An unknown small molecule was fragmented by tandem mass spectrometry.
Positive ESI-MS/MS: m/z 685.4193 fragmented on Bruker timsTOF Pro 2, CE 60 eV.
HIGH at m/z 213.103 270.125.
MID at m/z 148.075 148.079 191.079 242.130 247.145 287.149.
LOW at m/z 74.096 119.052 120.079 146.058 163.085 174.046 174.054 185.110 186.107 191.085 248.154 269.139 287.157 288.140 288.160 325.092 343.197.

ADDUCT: [2M+H]+
FORMULA: C19H26N4O2
SMILES: Cc1cc(C)n(Cc2ccc(C(=O)NCC(=O)NC(C)(C)C)cc2)n1
NAME: N-tert-butyl-2-({4-[(3,5-dimethyl-1H-pyrazol-1-yl)methyl]phenyl}formamido)acetamide
